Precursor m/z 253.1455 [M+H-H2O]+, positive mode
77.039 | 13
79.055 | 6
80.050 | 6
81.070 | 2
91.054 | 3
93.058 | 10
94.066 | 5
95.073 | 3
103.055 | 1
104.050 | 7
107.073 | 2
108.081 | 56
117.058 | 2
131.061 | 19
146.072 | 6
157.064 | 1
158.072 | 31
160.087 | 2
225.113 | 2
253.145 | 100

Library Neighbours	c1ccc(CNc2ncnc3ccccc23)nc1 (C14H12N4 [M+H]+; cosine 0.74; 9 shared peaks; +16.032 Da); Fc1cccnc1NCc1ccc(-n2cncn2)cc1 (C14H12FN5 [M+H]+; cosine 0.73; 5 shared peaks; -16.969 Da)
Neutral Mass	270.1481
Formula	C15H18N4O
Smiles	OC1CN(Cc2ncnn2-c2ccccc2)CC12CC2
Instrument	Bruker timsTOF Pro 2
Collision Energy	20/40/60 eV combined
Ccs	155.8
